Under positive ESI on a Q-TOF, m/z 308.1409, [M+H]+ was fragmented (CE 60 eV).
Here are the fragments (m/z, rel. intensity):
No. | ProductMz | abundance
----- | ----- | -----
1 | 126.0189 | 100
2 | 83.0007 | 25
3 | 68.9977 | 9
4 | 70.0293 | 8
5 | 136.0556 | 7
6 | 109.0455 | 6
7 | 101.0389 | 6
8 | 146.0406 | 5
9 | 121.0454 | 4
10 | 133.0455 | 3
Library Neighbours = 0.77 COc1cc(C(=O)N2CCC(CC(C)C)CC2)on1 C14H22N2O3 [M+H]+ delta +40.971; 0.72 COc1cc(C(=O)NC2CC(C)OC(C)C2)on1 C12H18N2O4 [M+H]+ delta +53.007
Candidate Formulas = C15H18FN3O3 (+1.3 ppm), C12H23Cl2N5 (+1.9 ppm), C15H21N3O2S (-5.9 ppm), C8H15F2N9O2 (+6.3 ppm), C8H21N9S2 (-8.2 ppm); 31 CHNOPSFCl formulas within 10 ppm
Formula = C15H18FN3O3
Fragments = 126.0189 C5H4NO3+; 83.0007 C3HNO2+; 68.9977 C3HO2+
Smiles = COc1cc(C(=O)NCC(c2cccc(F)c2)N(C)C)on1
